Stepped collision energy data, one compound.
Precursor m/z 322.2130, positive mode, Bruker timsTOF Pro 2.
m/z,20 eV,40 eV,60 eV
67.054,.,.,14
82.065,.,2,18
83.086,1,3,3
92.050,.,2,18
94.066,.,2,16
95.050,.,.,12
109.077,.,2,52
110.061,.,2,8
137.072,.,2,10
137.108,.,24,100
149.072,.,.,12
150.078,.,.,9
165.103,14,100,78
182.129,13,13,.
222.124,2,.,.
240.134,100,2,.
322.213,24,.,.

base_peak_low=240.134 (C11H18N3O3+); base_peak_high=137.108 (C8H13N2+)
{"adduct": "[M+H]+", "fragments": "240.134 C11H18N3O3+; 182.129 C9H16N3O+; 165.103 C9H13N2O+; 149.072 C8H9N2O+; 137.108 C8H13N2+; 109.077 C6H9N2+; 95.050 C6H7O+; 94.066 C6H8N+", "formula": "C17H27N3O3", "smiles": "CCc1n[nH]c(=O)c(CNC(=O)COC2CCCCC2)c1CC"}
